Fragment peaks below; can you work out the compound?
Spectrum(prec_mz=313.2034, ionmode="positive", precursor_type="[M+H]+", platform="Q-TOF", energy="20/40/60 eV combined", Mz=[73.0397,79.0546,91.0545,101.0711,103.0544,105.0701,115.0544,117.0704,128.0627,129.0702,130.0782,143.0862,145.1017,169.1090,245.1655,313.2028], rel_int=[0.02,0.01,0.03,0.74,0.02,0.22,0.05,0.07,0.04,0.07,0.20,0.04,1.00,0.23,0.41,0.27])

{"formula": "C18H24N4O", "smiles": "Cc1ccc2c(c1)C(NC(=O)NCCCn1ccnc1)C(C)C2"}
